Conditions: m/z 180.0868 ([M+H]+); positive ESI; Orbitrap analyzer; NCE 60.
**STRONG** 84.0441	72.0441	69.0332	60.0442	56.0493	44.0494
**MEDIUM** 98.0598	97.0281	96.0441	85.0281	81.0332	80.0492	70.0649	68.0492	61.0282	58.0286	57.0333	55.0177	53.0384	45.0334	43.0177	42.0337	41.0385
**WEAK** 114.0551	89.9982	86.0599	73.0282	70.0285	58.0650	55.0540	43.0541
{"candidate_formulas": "C6H13NO5 (+0.8 ppm), C7H17NS2 (-4.0 ppm)", "formula": "C6H13NO5", "class": "Organooxygen compounds / Carbohydrates and carbohydrate conjugates", "groups": "aldehyde; alcohol; primary amine", "smiles": "C(O)C(O)C(O)C(O)C(N)C=O", "name": "2-Amino-2-deoxymannose", "reported_from": "Escherichia coli"}
